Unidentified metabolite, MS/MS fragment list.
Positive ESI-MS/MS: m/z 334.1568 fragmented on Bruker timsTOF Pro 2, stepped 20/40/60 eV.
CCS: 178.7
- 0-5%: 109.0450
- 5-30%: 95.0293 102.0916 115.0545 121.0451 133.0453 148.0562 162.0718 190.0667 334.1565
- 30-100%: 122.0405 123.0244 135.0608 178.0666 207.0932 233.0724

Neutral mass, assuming [M+H]+: 334.1568 - 1.0073 = 333.1495 Da.
Mass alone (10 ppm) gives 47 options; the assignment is C17H20FN3O3, error +2.0 ppm, RDBE 9.
Main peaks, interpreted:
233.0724 C12H10FN2O2+, loss of C5H11NO
207.0932 C11H12FN2O+, loss of C6H9NO2
190.0667 C11H9FNO+, loss of C6H12N2O2
178.0666 C10H9FNO+, loss of C7H12N2O2
102.0916 C5H12NO+, loss of C12H9FN2O2
Spectrum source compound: O=C(NCCc1coc(-c2ccc(F)cc2)n1)NCC1CCOC1, C17H20FN3O3.
Positional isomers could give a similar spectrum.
